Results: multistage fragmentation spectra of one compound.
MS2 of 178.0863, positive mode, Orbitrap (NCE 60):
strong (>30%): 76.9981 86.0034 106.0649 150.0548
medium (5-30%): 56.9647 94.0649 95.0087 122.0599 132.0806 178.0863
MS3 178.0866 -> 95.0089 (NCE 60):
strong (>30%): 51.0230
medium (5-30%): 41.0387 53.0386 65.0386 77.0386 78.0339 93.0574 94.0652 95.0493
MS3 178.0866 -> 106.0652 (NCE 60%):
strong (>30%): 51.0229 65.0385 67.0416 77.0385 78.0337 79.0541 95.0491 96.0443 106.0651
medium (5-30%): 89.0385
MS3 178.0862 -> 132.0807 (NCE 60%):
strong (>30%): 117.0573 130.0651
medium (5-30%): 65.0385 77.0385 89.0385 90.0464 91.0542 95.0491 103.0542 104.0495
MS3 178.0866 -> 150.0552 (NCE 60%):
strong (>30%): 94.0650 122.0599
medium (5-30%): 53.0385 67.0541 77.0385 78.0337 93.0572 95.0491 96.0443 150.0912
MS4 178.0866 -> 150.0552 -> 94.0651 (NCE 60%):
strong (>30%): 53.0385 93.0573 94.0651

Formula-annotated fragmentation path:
C10H12NO2+ -(C3H4O2)-> C7H8N+
C10H12NO2+ -(CH2O2)-> C9H10N+
C10H12NO2+ -(C2H4)-> C8H8NO2+ -(C2O2)-> C6H8N+
{"adduct": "[M+H]+", "formula": "C10H11NO2", "smiles": "O=C(O)c1ccnc2c1CCCC2", "name": "5,6,7,8-Tetrahydroquinoline-4-carboxylic acid"}
